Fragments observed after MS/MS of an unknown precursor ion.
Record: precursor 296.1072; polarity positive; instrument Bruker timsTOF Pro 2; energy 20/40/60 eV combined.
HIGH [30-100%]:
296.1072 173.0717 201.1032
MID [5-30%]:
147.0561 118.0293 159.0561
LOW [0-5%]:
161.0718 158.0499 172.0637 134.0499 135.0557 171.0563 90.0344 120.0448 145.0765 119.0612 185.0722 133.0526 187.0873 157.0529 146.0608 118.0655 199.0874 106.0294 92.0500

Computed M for [M+H]+: 296.1072 - 1.0073 = 295.0999
Elemental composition C13H17N3O3S (+2.9 ppm, RDBE 7), picked from 34 formulas within 10 ppm.
Major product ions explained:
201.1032 C12H13N2O+, loss of CH5NO2S
173.0717 C10H9N2O+, loss of C3H9NO2S
161.0718 C9H9N2O+, loss of C4H9NO2S
159.0561 C9H7N2O+, loss of C4H11NO2S
158.0499 C6H10N2OS+, loss of C7H8NO2
147.0561 C8H7N2O+, loss of C5H11NO2S
118.0293 C7H4NO+, loss of C6H14N2O2S
Structure: CS(=O)(=O)NC1CCCN(c2nccc3occc23)C1 (C13H17N3O3S).
